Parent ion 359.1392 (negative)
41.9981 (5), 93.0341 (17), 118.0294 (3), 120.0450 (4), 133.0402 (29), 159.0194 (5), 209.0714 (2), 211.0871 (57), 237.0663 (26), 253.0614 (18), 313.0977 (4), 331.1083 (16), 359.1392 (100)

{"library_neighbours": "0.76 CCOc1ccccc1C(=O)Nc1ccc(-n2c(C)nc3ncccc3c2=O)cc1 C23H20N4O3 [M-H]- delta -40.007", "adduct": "[M-H]-", "formula": "C22H20N2O3", "diagnostic_ions": "41.9981 = cyanate", "smiles": "CCOc1ccccc1C(=O)Nc1cccc(NC(=O)c2ccccc2)c1", "instrument": "Orbitrap ID-X", "collision_energy": "merged NCE 20/45/60"}
